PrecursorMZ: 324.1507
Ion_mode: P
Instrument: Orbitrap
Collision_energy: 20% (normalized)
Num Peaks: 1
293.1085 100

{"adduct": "[M+H]+", "formula": "C19H18FN3O", "neutral_losses": "CH5N (methylamine) to 293.1085", "class": "Indoles", "smiles": "CNCc1ccc(-c2[nH]c3cc(F)cc4c3c2CCNC4=O)cc1", "name": "Rucaparib"}
